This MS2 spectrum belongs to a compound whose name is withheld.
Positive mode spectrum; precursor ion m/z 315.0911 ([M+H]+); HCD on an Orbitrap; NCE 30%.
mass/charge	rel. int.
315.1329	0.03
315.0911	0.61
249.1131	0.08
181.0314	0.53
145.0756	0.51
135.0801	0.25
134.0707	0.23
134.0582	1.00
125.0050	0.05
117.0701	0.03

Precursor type [M+H]+; M(neutral) = 315.0911 - 1.0073 = 314.0838 Da.
Of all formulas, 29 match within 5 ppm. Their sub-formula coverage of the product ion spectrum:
C15H14N4O2S +0.2 ppm, 100%
C10H15ClN8S +3.0 ppm, 95%
C12H15FN4O3S -3.4 ppm, 100%
Equal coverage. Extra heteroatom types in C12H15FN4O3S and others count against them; C15H14N4O2S stands (+0.2 ppm, RDBE 11).
Assigned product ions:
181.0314 C9H9O2S+, loss of C6H6N4
134.0582 C6H6N4+, loss of C9H9O2S
125.0050 C6H5OS+, loss of C9H10N4O
117.0701 C9H9+, loss of C6H6N4O2S
Fragment-to-structure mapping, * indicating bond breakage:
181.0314 *S(=O)(=O)c1ccc2c(c1)CCC2
134.0582 *Nc1cccn2cnnc12
117.0701 *c1ccc2c(c1)CCC2
The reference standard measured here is N-{[1,2,4]TRIAZOLO[4,3-A]PYRIDIN-8-YL}-2,3-DIHYDRO-1H-INDENE-5-SULFONAMIDE, C15H14N4O2S, O=S(=O)(Nc1cccn2cnnc12)c1ccc2c(c1)CCC2.
